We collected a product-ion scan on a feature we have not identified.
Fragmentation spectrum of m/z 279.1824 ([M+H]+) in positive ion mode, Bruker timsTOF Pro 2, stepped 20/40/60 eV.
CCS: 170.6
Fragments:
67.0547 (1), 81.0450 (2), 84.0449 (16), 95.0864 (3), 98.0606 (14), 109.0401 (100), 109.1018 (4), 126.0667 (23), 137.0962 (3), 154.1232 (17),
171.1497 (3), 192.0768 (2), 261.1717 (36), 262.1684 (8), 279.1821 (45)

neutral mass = 278.1743
precursor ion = C14H23N4O2+
fragments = 261.1717 C14H21N4O+; 154.1232 C9H16NO+; 126.0667 C5H8N3O+; 109.1018 C8H13+; 109.0401 C5H5N2O+; 98.0606 C5H8NO+; 95.0864 C7H11+; 84.0449 C4H6NO+
neutral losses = H2O (water) to 261.1717
formula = C14H22N4O2
rdbe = 6
groups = amide; lactam; pyrazole
smiles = Cc1c[nH]nc1C(=O)NC1CCC(=O)NC1C(C)(C)C
